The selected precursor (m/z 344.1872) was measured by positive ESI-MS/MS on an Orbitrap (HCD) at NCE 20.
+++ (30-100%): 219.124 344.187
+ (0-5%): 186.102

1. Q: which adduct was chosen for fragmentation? [M+H]+
2. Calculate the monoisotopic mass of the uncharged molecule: 343.1808
3. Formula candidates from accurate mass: C14H31Cl2N3O2 (+1.7 ppm), C15H28F3NO2S (+1.9 ppm), C18H22FN5O (-2.7 ppm); 19 CHNOPSFCl formulas within 5 ppm
4. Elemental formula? C18H22FN5O
5. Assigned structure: Cc1ccc(NC(=O)Nc2c(C)nc(N3CCCC3)nc2C)cc1F
